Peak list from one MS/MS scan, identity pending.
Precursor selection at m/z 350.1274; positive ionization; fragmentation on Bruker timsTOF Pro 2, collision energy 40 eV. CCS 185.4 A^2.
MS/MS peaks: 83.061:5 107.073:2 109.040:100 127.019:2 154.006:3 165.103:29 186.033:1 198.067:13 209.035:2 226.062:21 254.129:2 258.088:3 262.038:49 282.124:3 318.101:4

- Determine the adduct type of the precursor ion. [M+H]+
- So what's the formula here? C17H20ClN3O3
- Structure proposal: c1(Cl)c(NC(=O)c2cnn(CC(C)C)c2C)cccc1C(=O)OC
